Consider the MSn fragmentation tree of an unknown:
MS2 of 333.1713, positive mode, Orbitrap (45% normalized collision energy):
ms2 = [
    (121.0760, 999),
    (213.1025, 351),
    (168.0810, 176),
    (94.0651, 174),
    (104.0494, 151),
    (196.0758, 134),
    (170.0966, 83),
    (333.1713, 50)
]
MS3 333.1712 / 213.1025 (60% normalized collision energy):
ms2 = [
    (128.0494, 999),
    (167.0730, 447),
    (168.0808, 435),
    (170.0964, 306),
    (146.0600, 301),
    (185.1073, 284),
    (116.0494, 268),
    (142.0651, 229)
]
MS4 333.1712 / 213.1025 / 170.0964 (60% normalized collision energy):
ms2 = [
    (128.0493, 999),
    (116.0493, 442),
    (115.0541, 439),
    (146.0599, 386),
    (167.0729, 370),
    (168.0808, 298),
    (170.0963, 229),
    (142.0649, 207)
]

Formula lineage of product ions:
C20H21N4O+, minus C7H8N2 gives C13H13N2O+, minus CHNO gives C12H12N+
Adduct	[M+H]+
Formula	C20H20N4O
Smiles	O=C(NC1CCc2nc[nH]c2C1)c1cc(C2CC2)nc2ccccc12
